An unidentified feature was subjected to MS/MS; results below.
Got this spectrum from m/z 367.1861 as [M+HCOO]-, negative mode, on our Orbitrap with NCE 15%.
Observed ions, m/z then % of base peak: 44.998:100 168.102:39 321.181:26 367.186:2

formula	C17H26N2O4
smiles	COc1ccc(NC(=O)NCC(O)C2CCCCC2)c(OC)c1
name	1-(2-cyclohexyl-2-hydroxyethyl)-3-(2,4-dimethoxyphenyl)urea
